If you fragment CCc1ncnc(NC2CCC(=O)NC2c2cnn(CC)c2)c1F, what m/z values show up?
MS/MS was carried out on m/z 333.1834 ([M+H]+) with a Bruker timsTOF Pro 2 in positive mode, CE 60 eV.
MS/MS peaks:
    mass=81.0452, height=0.19, label=C4H5N2+
    mass=92.0497, height=0.10, label=C6H6N+
    mass=100.0435, height=0.10
    mass=105.0451, height=0.14, label=C6H5N2+
    mass=109.0763, height=0.16, label=C6H9N2+
    mass=119.0607, height=0.15, label=C7H7N2+
    mass=125.0512, height=0.09, label=C6H6FN2+
    mass=126.0596, height=0.10, label=C6H7FN2+
    mass=127.0550, height=1.00
    mass=133.0767, height=0.11
    mass=142.0779, height=0.89, label=C6H9FN3+
    mass=147.0570, height=0.09, label=C8H7N2O+
    mass=171.0710, height=0.08
    mass=185.0840, height=0.10
    mass=199.0991, height=0.08
    mass=224.0937, height=0.08
CCS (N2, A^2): 182.5
